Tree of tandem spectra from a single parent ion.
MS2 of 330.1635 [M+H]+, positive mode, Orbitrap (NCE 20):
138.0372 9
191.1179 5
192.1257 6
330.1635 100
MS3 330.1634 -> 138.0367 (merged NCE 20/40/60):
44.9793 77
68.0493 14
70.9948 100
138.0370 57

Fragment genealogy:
C18H24N3OS+ -(C11H16N2O)-> C7H8NS+
Q: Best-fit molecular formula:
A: C18H23N3OS
Q: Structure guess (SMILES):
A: COc1cccc(N2CCN(Cc3csc(C4CC4)n3)CC2)c1
